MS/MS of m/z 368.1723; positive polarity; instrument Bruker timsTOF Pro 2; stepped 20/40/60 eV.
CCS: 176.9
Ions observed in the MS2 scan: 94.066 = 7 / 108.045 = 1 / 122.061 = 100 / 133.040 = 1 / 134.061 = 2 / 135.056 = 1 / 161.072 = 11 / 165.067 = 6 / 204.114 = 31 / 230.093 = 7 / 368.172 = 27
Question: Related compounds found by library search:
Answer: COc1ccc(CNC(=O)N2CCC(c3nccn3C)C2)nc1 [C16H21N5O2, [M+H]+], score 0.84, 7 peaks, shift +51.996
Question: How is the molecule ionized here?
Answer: [M+H]+
Question: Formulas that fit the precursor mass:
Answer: C19H21N5O3 (+1.6 ppm), C19H24ClF2N3 (+6.4 ppm), C12H26FN7OS2 (+7.1 ppm); 56 CHNOPSFCl formulas within 10 ppm
Question: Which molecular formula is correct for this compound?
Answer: C19H21N5O3
Question: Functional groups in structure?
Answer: methoxy; urea; benzene ring; pyridine; piperazine
Question: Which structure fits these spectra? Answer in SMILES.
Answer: COc1ccc(CNC(=O)N2CCN(c3nc4ccccc4o3)CC2)cn1
